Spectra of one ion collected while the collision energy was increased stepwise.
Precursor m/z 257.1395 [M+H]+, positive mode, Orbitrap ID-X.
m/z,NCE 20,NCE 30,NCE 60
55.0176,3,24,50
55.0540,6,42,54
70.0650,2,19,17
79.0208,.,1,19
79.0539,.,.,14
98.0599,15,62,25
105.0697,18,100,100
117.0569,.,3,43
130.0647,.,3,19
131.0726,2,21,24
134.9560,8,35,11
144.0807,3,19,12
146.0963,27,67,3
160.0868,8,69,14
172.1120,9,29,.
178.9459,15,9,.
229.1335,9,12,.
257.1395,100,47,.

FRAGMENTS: 160.0868 C9H10N3+, 98.0599 C5H8NO+, 79.0539 C6H7+, 70.0650 C4H8N+, 55.0540 C4H7+, 55.0176 C3H3O+
FORMULA: C14H16N4O
SMILES: Cc1ccc(-c2cn(CC3CNC(=O)C3)nn2)cc1
